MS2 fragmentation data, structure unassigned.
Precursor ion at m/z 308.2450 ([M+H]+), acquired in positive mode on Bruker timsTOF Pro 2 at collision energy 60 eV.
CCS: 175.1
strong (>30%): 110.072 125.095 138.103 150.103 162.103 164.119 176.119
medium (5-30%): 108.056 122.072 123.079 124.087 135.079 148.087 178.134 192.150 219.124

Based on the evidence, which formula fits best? C16H29N5O. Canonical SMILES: C1CC(Cc2n[nH]c(C(C)C)n2)CCN1C(=O)N(C)C(C)C.
